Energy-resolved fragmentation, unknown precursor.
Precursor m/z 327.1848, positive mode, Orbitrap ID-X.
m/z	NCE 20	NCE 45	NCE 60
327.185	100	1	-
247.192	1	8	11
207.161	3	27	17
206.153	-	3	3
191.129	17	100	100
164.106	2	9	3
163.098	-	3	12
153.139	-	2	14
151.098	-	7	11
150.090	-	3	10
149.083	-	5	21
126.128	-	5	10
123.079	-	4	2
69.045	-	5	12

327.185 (C15H27N4O2S+) is most intense at low collision energy but is overtaken by 191.129 (C10H15N4+) at high collision energy.
Adduct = [M+H]+
Fragments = 247.192 C14H23N4+, 207.161 C11H19N4+, 191.129 C10H15N4+, 163.098 C8H11N4+, 151.098 C7H11N4+, 149.083 C7H9N4+, 126.128 C8H16N+
Formula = C15H26N4O2S
Smiles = c1(N2CCC(C(C)(C)C)C2)nnc(CS(C)(=O)=O)n1CC=C
